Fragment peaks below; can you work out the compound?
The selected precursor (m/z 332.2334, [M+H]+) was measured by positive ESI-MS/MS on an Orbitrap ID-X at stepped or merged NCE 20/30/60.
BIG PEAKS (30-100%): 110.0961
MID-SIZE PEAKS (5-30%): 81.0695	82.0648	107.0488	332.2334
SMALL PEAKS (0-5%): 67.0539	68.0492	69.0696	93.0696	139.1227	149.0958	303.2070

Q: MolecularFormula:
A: C19H29N3O2
Q: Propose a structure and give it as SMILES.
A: CC(C)Oc1cccc(CNC(=O)CNC2CCNC23CCC3)c1
